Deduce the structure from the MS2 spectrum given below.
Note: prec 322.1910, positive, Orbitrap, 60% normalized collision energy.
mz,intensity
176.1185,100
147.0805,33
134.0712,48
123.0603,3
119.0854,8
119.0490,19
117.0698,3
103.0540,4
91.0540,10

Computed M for [M+H]+: 322.1910 - 1.0073 = 321.1837
Formula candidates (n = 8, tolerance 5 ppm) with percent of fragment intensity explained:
C20H23N3O -1.2 ppm, 99%
C12H25ClFN7 -2.1 ppm, 23%
C13H20FN9 +3.6 ppm, 77%
C17H24FN3O2 -4.8 ppm, 100%
Candidate C20H23N3O preferred (-1.2 ppm, RDBE 11); candidates such as C17H24FN3O2 achieve the same coverage only with more heteroatom kinds.
Explaining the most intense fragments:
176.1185 C10H14N3+, loss of C10H10O
147.0805 C10H11O+, loss of C10H13N3
134.0712 C7H8N3+, loss of C13H16O
119.0490 C8H7O+, loss of C12H17N3
91.0540 C7H7+, loss of C13H17N3O; benzyl/tropylium
We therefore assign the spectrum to C=CCc1cccc(CNc2nc3ccccc3n2CCC)c1O, a compound of formula C20H23N3O.
